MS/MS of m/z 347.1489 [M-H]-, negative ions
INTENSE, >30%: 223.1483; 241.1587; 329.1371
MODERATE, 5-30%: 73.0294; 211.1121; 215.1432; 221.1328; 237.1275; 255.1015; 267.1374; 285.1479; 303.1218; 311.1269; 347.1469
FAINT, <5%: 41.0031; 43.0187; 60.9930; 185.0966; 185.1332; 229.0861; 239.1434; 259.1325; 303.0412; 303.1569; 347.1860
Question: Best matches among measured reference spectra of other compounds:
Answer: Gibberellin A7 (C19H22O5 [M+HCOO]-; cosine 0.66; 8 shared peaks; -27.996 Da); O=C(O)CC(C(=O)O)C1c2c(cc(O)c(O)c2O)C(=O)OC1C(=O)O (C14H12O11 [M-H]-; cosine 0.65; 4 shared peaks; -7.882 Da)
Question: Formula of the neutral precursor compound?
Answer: C19H24O6
Question: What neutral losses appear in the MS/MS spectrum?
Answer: H2O (water) to 329.1371
Question: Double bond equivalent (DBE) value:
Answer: 8
Question: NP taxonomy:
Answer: Terpenoids > Diterpenoids
Question: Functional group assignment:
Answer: carboxylic acid, lactone, alcohol
Question: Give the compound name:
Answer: Gibberellin A54
Question: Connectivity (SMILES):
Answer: C=C1CC23CC1CCC2C12OC(=O)C(C)(C(O)CC1O)C2C3C(=O)O
Question: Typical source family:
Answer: Nectriaceae
Question: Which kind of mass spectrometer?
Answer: Orbitrap ID-X
Question: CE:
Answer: NCE 30
